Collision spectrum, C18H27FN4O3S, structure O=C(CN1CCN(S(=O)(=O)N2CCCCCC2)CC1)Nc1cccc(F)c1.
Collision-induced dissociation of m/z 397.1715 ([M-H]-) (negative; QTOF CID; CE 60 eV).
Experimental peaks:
STRONG (above 30% of base peak)	110.042 [C6H5FN-]
MEDIUM (5-30%)	63.964 [O2S-] / 78.974 [HNO2S-] / 91.982 [CH2NO2S-] / 109.040 / 125.072 [C6H9N2O-] / 150.036 [C8H5FNO-] / 167.063 [C8H8FN2O-] / 177.071 / 220.089 [C11H11FN3O-]
WEAK (below 5%)	90.037 / 179.061
